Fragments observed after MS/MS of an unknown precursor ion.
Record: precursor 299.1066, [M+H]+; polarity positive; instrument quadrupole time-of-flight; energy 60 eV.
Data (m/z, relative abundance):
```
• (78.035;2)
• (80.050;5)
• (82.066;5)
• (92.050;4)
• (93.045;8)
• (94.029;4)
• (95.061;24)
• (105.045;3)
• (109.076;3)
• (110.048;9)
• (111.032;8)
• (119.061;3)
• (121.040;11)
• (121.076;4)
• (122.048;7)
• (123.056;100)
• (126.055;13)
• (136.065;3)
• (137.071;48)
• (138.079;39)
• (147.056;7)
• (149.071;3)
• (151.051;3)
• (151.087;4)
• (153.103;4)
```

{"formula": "C13H18N2O4S", "smiles": "CCN(C(=O)C1CCS(=O)(=O)C1)c1ccc(OC)nc1", "name": "N-ethyl-N-(6-methoxypyridin-3-yl)-1,1-dioxo-1lambda6-thiolane-3-carboxamide"}
